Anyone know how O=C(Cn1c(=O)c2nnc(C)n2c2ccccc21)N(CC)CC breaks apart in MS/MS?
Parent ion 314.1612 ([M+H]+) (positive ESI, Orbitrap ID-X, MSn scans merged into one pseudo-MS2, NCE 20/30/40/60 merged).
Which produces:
- over 30%: 65.038, 90.034, 144.055, 172.050, 213.077 [C11H9N4O+], 241.072 [C12H9N4O2+]
- 5 to 30%: 92.049, 314.161 [C16H20N5O2+]
